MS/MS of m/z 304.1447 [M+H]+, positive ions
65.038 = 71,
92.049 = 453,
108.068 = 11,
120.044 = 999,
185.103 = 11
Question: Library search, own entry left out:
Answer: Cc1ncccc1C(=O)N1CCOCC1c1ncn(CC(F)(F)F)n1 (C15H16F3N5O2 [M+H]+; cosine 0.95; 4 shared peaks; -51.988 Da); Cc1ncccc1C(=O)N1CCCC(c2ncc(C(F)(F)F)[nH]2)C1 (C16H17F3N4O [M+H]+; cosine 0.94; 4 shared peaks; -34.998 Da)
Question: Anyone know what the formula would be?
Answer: C19H17N3O
Question: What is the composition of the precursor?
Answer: C19H18N3O+
Question: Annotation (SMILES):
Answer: Nc1ccccc1C(=O)Nc1ccc(Nc2ccccc2)cc1
Question: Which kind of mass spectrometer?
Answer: Orbitrap ID-X
Question: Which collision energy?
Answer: NCE 60%
